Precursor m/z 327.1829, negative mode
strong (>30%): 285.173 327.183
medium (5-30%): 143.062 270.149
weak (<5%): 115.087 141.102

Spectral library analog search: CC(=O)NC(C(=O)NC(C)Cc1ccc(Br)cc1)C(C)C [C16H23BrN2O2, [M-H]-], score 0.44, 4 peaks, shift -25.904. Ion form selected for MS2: [M-H]-. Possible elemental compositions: C18H24N4O2 (+0.8 ppm), C14H29FO7 (+1.4 ppm), C14H30ClFN2O3 (-8.3 ppm); 30 CHNOPSFCl formulas within 10 ppm. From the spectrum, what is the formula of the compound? C18H24N4O2. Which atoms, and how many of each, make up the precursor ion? C18H23N4O2-. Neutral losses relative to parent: C2H2O (ketene) to 285.173. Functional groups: amide; benzene ring; imidazole. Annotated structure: CC(=O)NC(C(=O)NC(C)c1ccc(-n2ccnc2)cc1)C(C)C. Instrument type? Bruker timsTOF Pro 2. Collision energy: 20/40/60 eV combined. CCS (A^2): 187.8.
